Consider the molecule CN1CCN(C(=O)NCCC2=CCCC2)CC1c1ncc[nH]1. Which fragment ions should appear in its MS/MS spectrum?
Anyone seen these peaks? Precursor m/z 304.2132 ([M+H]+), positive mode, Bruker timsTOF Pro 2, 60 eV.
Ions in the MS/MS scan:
69.0451:7[C3H5N2+] 70.0657:18[C4H8N+] 82.0533:8[C4H6N2+] 82.0654:3[C5H8N+] 83.0609:26[C4H7N2+] 84.0687:56[C4H8N2+] 93.0461:2[C5H5N2+] 95.0608:3[C5H7N2+] 95.0859:10[C7H11+] 96.0687:5[C5H8N2+] 97.0767:100[C5H9N2+] 99.0924:90[C5H11N2+] 111.0562:45[C5H7N2O+] 136.0510:3[C6H6N3O+]
CCS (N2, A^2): 174.0
